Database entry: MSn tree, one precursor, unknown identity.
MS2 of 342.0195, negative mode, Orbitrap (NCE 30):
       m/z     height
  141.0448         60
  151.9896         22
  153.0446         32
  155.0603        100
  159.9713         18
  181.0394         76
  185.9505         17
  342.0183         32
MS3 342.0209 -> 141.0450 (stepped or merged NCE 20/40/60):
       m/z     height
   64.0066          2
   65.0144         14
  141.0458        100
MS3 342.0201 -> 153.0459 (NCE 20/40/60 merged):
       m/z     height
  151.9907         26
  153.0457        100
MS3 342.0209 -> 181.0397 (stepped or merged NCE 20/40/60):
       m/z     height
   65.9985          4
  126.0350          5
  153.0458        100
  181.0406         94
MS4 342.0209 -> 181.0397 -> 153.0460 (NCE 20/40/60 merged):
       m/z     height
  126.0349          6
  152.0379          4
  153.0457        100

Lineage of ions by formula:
C17H10Cl2N3O- -(C8H5Cl2NO)-> C9H5N2-
C17H10Cl2N3O- -(C7H5Cl2NO)-> C10H5N2-
C17H10Cl2N3O- -(C6H5Cl2N)-> C11H5N2O- -(CO)-> C10H5N2-
Note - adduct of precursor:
[M-H]-
Neutral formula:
C17H11Cl2N3O
Which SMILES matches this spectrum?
c1ccc2c(C#N)cn(CC(=O)Nc3cccc(Cl)c3Cl)c2c1
